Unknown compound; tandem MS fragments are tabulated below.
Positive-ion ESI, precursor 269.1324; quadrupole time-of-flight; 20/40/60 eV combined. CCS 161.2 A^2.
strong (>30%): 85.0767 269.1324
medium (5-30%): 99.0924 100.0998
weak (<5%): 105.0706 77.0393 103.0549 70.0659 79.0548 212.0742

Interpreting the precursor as [M+H]+ gives M = 269.1324 - 1.0073, i.e. 268.1251 Da.
Elemental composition C13H20N2O2S (+2.1 ppm, RDBE 5), picked from 18 formulas within 10 ppm.
Reading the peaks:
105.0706 C8H9+, loss of C5H12N2O2S
100.0998 C5H12N2+, loss of C8H9O2S
99.0924 C5H11N2+, loss of C8H10O2S
85.0767 C4H9N2+, loss of C9H12O2S
The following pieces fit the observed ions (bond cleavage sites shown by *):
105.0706 *c1ccccc1CC
100.0998 *N1CCNCC1C
99.0924 *N1CCNCC1C
85.0767 *C1CNCCN1*
Assigned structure CCc1ccccc1S(=O)(=O)N1CCNCC1C; molecular formula C13H20N2O2S.
